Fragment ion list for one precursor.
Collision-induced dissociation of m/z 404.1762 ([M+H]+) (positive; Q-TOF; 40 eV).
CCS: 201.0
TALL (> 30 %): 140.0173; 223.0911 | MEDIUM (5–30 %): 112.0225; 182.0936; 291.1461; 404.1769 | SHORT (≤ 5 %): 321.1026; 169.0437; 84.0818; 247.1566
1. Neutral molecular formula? C19H25N5O3S
2. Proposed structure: CCc1ncc(C(=O)N2CCCC(n3ncc(N4CCOCC4)cc3=O)C2)s1
